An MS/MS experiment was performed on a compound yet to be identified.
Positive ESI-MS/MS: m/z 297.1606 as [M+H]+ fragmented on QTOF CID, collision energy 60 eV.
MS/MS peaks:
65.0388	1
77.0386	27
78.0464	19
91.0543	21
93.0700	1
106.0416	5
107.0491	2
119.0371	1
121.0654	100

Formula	C18H20N2O2
Groups	amide; methoxy; aniline nitrogen; benzene ring
Smiles	C=CCNC(=O)c1ccc(NCc2ccc(OC)cc2)cc1
Name	4-{[(4-methoxyphenyl)methyl]amino}-N-(prop-2-en-1-yl)benzamide
